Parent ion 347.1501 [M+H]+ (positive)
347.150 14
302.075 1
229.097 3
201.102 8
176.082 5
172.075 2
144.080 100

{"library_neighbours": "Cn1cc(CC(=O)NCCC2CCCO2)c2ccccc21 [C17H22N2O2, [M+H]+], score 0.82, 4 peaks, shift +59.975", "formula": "C20H18N4O2", "precursor_ion": "C20H19N4O2+", "rdbe": "14", "smiles": "Cn1cc(CC(=O)NCc2nc(-c3ccccc3)no2)c2ccccc21", "instrument": "Orbitrap ID-X", "collision_energy": "15% (normalized)"}
